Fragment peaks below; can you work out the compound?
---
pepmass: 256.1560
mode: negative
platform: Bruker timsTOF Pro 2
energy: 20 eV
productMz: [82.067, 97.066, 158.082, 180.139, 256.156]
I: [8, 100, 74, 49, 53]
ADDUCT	[M-H]-
FORMULA	C13H23NO4
SMILES	COCC1(C(=O)O)CCCN1C(=O)CC(C)(C)C
